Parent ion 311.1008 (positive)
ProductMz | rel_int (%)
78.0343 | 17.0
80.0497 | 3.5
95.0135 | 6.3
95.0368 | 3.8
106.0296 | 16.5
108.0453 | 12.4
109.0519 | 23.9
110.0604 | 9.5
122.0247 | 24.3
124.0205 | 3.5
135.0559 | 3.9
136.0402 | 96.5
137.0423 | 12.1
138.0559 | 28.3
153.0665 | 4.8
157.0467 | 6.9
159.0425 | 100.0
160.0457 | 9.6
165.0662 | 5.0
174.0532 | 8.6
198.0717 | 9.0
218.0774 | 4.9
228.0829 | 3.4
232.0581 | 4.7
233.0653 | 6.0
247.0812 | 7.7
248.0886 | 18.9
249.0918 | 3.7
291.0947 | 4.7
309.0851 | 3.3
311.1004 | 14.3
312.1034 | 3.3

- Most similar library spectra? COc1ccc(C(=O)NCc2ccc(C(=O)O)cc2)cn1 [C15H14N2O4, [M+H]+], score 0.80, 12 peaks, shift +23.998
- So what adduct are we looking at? [M+H]+
- Formula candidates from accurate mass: C10H19FN4O2S2 (+0.6 ppm), C15H13F3N2O2 (+2.0 ppm), C14H18ClF3O2 (-3.9 ppm), C11H20FN2O3PS (+6.1 ppm), C9H18ClF3N2O4 (+9.0 ppm); 60 CHNOPSFCl formulas within 10 ppm
- Give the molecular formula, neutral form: C15H13F3N2O2
- Main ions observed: 159.0425 C8H6F3+; 138.0559 C7H8NO2+; 136.0402 C7H6NO2+
- Candidate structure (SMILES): COc1ccc(C(=O)NCc2cccc(C(F)(F)F)c2)cn1
- Which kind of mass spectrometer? Bruker timsTOF Pro 2
- Collision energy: 40 eV
- Collision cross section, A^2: 175.4
